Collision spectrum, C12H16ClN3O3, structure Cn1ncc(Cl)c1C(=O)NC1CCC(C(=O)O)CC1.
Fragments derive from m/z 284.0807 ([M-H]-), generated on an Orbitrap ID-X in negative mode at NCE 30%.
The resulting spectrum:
**> 30 %** 115.006	168.066
**5–30 %** 41.998	87.995	124.076	125.060	284.080
**≤ 5 %** 158.012
